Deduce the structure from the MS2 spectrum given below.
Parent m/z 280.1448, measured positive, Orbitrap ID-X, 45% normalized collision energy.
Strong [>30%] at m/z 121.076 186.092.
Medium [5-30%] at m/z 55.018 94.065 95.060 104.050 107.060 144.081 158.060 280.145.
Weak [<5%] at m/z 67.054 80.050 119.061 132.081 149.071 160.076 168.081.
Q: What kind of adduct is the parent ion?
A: [M+H]+
Q: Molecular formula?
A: C17H17N3O
Q: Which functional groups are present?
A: ketone, benzene ring, indole, imidazole
Q: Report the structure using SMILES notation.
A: Cn1cc(C(=O)C2CCc3nc[nH]c3C2)c2ccccc21
Q: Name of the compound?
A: Ramosetron
